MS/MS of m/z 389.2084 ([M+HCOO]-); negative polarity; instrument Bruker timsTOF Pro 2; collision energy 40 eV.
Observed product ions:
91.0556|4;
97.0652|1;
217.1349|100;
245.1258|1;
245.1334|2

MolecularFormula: C20H28N2O3
SMILES: Cc1ccccc1C(=O)NC1CCN(C(=O)C2(O)CCCCC2)CC1
